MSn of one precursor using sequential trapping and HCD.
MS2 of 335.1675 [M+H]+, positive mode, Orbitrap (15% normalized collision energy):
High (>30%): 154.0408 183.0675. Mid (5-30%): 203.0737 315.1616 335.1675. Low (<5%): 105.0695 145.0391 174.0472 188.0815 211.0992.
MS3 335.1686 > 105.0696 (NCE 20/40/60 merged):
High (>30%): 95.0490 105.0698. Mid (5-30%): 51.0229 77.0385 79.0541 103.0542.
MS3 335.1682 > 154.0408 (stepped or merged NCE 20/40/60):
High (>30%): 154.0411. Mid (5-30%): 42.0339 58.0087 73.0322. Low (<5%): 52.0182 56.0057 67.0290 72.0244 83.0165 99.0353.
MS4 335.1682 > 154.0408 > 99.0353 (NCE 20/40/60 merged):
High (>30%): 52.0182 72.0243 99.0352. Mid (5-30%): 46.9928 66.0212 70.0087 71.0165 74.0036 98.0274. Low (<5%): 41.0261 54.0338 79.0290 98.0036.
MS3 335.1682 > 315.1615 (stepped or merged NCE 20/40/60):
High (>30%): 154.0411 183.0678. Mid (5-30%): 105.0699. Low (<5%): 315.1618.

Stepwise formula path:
C17H21F2N4O+ -(C11H16FN)-> C6H5FN3O+ -(C2HNO)-> C4H4FN2+
C17H21F2N4O+ -(FH)-> C17H20FN4O+
Elemental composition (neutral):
C17H20F2N4O
Which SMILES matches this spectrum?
Cn1ncc(NC(=O)N2CC(C)(C)C2c2ccccc2)c1C(F)F
